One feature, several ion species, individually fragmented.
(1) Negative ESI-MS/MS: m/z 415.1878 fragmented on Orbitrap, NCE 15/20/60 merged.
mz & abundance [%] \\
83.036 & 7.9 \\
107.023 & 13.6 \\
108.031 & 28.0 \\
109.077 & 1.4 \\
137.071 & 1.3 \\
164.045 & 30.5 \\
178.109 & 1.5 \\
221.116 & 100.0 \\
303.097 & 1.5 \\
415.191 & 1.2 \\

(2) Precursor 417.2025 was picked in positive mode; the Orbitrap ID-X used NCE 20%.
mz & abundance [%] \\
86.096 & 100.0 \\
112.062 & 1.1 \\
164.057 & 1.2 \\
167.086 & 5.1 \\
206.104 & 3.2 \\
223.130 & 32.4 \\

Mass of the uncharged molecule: 416.1951 from 415.1878 as [M-H]-; 416.1952 from 417.2025 as [M+H]+.
Deduce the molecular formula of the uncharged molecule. C23H24N6O2. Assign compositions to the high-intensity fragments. from the [M-H]- precursor, 221.116 C9H13N6O-; 164.045 C5H4N6O-; 108.031 C3H2N5-; 107.023 C3HN5-. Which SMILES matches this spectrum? CC(C)CC(NC(=O)Cc1ccc(-c2ccccc2)cc1)c1nc(-c2ncn[nH]2)no1.
